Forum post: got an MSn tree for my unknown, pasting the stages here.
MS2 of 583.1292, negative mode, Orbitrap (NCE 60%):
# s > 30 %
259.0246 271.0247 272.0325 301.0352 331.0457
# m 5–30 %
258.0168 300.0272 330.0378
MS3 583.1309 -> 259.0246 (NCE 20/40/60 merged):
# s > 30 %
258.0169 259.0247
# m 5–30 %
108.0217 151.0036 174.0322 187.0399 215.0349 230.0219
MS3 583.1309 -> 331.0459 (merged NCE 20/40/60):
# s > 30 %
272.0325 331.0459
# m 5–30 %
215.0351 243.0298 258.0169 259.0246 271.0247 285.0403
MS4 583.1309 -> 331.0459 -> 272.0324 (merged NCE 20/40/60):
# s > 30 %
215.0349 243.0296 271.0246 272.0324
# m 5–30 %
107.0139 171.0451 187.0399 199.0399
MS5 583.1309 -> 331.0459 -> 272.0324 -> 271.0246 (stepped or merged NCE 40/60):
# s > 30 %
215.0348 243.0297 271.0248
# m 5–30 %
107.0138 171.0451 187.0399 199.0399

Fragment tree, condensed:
C25H27O16- -(C12H20O10)-> C13H7O6-
C25H27O16- -(C9H16O8)-> C16H11O8- -(C2H3O2)-> C14H8O6- -(H)-> C14H7O6-
Question: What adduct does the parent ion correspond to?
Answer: [M-H]-
Question: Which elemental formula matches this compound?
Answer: C25H28O16
Question: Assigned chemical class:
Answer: Benzopyrans
Question: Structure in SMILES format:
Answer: OC1C(CO)OC(Oc2cc3c(=O)c4c(O)c(C5OC(CO)C(O)C(O)C5O)c(O)cc4oc3cc2O)C(O)C1O
Question: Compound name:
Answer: Neomangiferin
